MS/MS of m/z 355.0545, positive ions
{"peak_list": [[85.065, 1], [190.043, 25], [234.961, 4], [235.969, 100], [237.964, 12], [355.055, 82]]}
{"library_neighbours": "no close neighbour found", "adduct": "[M+Na]+", "formula": "C16H16N2O2S2", "fragments": "235.969 C7H5N2NaO2S2+, 234.961 C7H4N2NaO2S2+, 190.043 C9H11NaOS+", "name": "3-{[(2,5-dimethylphenyl)methanesulfinyl]methyl}-5-(thiophen-3-yl)-1,2,4-oxadiazole", "smiles": "Cc1ccc(C)c(CS(=O)Cc2noc(-c3ccsc3)n2)c1", "instrument": "Bruker timsTOF Pro 2", "collision_energy": "stepped 20/40/60 eV", "ccs": "177.4"}
